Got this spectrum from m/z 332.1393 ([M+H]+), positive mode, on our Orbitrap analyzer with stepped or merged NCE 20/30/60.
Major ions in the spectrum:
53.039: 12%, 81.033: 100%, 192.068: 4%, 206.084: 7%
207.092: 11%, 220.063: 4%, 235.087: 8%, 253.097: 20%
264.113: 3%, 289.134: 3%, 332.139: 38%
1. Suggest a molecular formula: C20H17N3O2
2. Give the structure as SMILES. Cc1ccc(-c2c(C(=O)NCc3ccco3)nc3ccccn23)cc1
3. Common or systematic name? N-[(FURAN-2-YL)METHYL]-3-(4-METHYLPHENYL)IMIDAZO[1,2-A]PYRIDINE-2-CARBOXAMIDE
